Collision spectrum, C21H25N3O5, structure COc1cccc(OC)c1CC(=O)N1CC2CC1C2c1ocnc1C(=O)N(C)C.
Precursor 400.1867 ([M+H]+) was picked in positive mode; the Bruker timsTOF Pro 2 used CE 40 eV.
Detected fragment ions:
Big peaks (30-100%) | 151.0761 [C9H11O2+]	179.0826 [C9H11N2O2+]	177.0667 [C9H9N2O2+]	222.1249 [C11H16N3O2+]	155.0823 [C7H11N2O2+]	110.0241 [C5H4NO2+]
Mid-size peaks (5-30%) | 165.1028 [C9H13N2O+]	91.0548 [C7H7+]	134.0242 [C7H4NO2+]	149.0714 [C8H9N2O+]	123.0813 [C8H11O+]	93.0702 [C7H9+]	160.0398 [C9H6NO2+]	121.0655 [C8H9O+]
Small peaks (0-5%) | 135.0558 [C7H7N2O+]	150.0557 [C8H8NO2+]
